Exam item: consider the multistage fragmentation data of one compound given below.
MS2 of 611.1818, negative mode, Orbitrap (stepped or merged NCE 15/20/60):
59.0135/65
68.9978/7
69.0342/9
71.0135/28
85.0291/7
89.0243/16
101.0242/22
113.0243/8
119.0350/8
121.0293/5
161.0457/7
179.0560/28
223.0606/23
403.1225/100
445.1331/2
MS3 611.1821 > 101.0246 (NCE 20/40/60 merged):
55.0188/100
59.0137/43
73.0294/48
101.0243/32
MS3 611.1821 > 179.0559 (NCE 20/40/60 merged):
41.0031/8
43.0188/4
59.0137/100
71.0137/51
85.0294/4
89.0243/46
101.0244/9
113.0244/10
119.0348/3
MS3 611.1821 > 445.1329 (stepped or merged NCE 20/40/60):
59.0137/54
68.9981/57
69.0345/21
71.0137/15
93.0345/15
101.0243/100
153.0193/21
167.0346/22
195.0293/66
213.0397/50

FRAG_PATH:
C24H35O18- -(C20H30O15)-> C4H5O3-
C24H35O18- -(C18H24O12)-> C6H11O6-
C24H35O18- -(C5H10O6)-> C19H25O12-
Adduct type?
[M+HCOO]-
So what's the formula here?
C23H34O16
To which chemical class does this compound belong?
Prenol lipids / Terpene glycosides
Structure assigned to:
Methyl glucooleoside
Output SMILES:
C1(O)C(OC(=O)CC2C(C(=O)OC)=COC(OC3OC(CO)C(O)C(O)C3O)C2=CC)OC(CO)C(O)C1O
Family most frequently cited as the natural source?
Oleaceae
